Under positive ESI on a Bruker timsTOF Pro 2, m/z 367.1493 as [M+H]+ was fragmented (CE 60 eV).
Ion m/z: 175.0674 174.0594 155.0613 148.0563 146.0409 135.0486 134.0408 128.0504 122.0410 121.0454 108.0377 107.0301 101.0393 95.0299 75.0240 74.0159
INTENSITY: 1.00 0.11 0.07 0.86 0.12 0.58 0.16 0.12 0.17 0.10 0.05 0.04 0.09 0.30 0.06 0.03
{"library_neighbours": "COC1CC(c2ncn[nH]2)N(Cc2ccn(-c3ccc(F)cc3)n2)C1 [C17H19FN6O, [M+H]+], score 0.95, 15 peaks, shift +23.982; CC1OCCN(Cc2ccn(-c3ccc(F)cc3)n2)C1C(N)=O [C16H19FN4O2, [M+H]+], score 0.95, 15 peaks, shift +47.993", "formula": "C18H23FN2O3S", "precursor_ion": "C18H24FN2O3S+", "groups": "sulfone, alcohol, benzene ring, pyrazole, aryl fluoride", "smiles": "O=S(=O)(Cc1ccn(-c2ccc(F)cc2)n1)CC(O)C1CCCCC1"}
